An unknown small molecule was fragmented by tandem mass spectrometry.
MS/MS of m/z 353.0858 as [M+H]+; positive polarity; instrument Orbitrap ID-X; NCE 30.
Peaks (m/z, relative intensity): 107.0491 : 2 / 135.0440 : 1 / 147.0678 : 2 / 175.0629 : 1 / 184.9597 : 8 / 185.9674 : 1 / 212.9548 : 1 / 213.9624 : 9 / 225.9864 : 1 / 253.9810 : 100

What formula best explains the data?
C16H21BrN2O2
Predicted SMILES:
COc1cc(CNC2CCCCC2)cc(Br)c1OCC#N
Assigned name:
{2-bromo-4-[(cyclohexylamino)methyl]-6-methoxyphenoxy}acetonitrile
